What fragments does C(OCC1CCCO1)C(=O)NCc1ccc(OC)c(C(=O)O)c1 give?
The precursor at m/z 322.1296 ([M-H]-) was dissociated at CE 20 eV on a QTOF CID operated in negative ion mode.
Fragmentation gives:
s [above 30% of base peak]: 119.0502 [C8H7O-] / 158.0823 [C7H12NO3-] / 248.1293 [C14H18NO3-] | m [5-30%]: 164.0717 [C9H10NO2-] / 172.1123 / 194.0821 [C10H12NO3-] / 278.1397 [C15H20NO4-] / 322.1298 [C16H20NO6-]
